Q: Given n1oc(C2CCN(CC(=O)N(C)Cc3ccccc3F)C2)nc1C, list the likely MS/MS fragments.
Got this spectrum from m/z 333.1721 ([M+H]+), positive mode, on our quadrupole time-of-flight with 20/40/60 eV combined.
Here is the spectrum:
large, over 30%: m/z 166.098, 333.172
medium, 5 to 30%: m/z 82.066, 110.061
small, up to 5%: m/z 69.045
Ion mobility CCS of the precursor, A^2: 179.7
